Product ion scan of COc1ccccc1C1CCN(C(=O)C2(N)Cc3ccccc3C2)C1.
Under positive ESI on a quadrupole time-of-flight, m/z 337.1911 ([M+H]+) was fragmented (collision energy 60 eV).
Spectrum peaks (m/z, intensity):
77.0386 2
90.0465 2
91.0544 19
103.0543 3
105.0699 10
107.0494 3
115.0546 48
117.0575 60
121.0653 9
129.0700 3
130.0654 14
131.0496 5
131.0726 8
132.0812 100
143.0494 2
146.0729 9
161.0972 6
